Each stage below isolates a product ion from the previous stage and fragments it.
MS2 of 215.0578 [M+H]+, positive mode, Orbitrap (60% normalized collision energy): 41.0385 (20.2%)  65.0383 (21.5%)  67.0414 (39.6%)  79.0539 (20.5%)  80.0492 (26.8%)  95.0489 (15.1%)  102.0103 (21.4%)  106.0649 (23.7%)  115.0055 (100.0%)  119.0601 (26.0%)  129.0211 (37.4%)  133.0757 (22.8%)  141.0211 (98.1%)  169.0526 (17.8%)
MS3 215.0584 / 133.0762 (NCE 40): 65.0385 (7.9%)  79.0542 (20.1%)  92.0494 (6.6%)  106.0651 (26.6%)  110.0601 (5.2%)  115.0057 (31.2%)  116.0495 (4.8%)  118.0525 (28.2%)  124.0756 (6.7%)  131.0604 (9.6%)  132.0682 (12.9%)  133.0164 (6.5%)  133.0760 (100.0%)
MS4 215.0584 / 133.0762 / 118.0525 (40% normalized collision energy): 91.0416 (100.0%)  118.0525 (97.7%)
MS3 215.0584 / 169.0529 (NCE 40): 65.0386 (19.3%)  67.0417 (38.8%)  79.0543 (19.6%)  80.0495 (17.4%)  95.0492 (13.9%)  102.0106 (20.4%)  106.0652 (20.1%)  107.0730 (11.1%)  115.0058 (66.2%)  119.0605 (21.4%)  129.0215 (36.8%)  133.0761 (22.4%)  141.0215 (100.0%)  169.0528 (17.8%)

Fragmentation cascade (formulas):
C9H12ClN2O2+, minus CH3ClO2 gives C8H9N2+, minus CH3 gives C7H6N2+
C9H12ClN2O2+, minus CH2O2 gives C8H10ClN2+
{"formula": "C9H11ClN2O2", "smiles": "CC(C(=O)O)n1cc(Cl)c(C2CC2)n1"}
